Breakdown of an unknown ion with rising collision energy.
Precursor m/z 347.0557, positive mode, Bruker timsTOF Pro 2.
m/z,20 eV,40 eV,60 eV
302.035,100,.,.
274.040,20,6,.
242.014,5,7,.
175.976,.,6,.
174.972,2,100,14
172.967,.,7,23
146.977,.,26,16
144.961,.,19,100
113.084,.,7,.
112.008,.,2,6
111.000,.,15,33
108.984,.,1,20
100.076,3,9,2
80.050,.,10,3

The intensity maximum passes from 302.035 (C13H14Cl2NO3+) at low energy to 144.961 (C6H3Cl2+) at high energy.
Precursor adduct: [M+H]+. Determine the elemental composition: C14H16Cl2N2O4. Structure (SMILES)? COC1CC(C(N)=O)N(C(=O)COc2ccc(Cl)c(Cl)c2)C1. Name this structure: (2S,4S)-1-[2-(3,4-dichlorophenoxy)acetyl]-4-methoxypyrrolidine-2-carboxamide.
